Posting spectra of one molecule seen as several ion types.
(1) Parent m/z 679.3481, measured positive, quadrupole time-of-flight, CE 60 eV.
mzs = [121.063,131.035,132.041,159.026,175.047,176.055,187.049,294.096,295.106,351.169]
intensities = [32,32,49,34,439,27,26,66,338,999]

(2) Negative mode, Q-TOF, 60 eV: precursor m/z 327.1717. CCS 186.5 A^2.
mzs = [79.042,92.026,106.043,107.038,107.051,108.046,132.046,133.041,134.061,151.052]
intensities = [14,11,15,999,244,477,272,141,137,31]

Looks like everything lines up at 328.1794 from 679.3481 as [2M+Na]+, 328.1790 from 327.1717 as [M-H]- neutral.
Formula	C19H24N2O3
Fragments	from the [2M+Na]+ precursor, 351.169 C19H24N2NaO3+; 295.106 C15H16N2NaO3+; 175.047 C7H8N2NaO2+
Smiles	Cc1cc(=O)c(C(=O)NCc2ccc(C)cc2OC(C)CC)c[nH]1
